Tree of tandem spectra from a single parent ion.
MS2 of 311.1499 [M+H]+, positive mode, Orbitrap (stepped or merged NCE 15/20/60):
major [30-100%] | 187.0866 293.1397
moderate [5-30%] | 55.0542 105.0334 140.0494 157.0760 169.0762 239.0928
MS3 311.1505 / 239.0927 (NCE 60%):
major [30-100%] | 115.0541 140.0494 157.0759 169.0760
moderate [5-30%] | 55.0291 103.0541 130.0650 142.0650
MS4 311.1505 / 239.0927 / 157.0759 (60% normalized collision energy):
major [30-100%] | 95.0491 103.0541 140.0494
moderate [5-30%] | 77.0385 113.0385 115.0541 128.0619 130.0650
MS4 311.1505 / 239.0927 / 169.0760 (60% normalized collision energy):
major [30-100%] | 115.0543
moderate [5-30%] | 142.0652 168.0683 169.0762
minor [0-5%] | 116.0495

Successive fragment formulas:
C17H19N4O2+, minus C4H8O gives C13H11N4O+, minus C3H2N2O gives C10H9N2+
C17H19N4O2+, minus C4H8O gives C13H11N4O+, minus C2H2N2O gives C11H9N2+
From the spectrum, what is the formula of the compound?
C17H18N4O2
Candidate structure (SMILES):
OC(c1ccccc1)c1cnn(Cc2nc(CC3CC3)no2)c1
